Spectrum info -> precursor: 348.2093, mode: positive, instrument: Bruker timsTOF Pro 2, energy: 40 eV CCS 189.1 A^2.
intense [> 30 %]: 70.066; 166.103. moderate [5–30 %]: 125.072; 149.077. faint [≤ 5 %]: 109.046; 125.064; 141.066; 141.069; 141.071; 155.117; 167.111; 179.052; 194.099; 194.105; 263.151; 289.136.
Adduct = [M+H]+
Formula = C19H26FN3O2
Groups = amide, urea, benzene ring, pyrrolidine, aryl fluoride
Smiles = CC(C)NC(=O)N1CCCC1C(=O)N1CCC(c2ccc(F)cc2)C1
